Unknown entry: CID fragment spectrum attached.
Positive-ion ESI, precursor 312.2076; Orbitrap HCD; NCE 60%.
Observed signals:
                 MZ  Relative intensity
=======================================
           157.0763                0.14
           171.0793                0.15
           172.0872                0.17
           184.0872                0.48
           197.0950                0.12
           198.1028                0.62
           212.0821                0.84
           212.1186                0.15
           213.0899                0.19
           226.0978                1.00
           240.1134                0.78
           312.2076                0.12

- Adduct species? [M+H]+
- Anyone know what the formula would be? C19H25N3O
- What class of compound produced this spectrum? 3-pyridinecarbonitriles
- Enter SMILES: CCCCCc1nc(N)c(C#N)c(-c2ccco2)c1CCCC
- Compound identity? 2-amino-5-butyl-4-(furan-2-yl)-6-pentylpyridine-3-carbonitrile
